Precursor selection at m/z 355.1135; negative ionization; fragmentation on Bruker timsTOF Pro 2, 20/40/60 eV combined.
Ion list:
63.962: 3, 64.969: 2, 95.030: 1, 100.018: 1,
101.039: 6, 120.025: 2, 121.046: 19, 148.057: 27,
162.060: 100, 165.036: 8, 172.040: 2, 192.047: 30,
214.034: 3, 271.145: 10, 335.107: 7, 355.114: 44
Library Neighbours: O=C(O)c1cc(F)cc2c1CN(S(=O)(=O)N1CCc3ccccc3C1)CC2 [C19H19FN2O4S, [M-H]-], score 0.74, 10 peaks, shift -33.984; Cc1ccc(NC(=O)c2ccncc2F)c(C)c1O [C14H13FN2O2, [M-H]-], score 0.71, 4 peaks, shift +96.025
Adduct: [M-H]-
Neutral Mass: 356.1206
Formula: C16H21FN2O4S
Fragments: 192.047 C10H7FNO2-; 162.060 C6H12NO2S-; 148.057 C9H7FN-
Groups: carboxylic acid; sulfonamide; benzene ring; piperidine; aryl fluoride
Smiles: CC1CCCN(S(=O)(=O)N2CCc3c(F)ccc(C(=O)O)c3C2)C1
Name: 5-fluoro-2-[(3-methylpiperidin-1-yl)sulfonyl]-1,2,3,4-tetrahydroisoquinoline-8-carboxylic acid
